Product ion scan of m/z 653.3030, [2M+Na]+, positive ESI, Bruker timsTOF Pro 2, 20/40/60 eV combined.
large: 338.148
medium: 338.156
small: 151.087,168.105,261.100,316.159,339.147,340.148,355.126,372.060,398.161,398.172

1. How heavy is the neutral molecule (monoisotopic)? 315.1583
2. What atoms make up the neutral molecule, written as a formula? C17H21N3O3
3. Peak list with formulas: 338.148 C17H21N3NaO3+
4. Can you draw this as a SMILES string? Cn1cc(C2OCCC2NC(=O)Cc2cccc(OC)c2)cn1
